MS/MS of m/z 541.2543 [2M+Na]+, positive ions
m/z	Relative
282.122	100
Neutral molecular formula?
C14H17N3O2
Which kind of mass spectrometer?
Bruker timsTOF Pro 2
Collision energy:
40 eV
Collision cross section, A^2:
256.2
